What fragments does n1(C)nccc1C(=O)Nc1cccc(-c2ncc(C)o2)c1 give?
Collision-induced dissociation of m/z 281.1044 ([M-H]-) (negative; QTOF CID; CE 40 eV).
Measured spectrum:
81.0465:100 116.0511:6 128.0507:6 144.0453:29 144.0549:4 199.0511:14 225.0792:19
Collision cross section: 171.4
